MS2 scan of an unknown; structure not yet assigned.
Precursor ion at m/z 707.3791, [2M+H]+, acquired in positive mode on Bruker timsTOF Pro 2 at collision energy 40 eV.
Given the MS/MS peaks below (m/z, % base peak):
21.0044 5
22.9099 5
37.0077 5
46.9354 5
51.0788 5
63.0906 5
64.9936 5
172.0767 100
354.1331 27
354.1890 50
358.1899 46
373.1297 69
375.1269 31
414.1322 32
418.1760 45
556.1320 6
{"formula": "C19H23N5O2", "smiles": "COC1CN(C(=O)c2cn(CC)c3ccccc23)CC1c1cn(C)nn1", "name": "1-ethyl-3-[(3S,4S)-3-methoxy-4-(1-methyl-1H-1,2,3-triazol-4-yl)pyrrolidine-1-carbonyl]-1H-indole"}
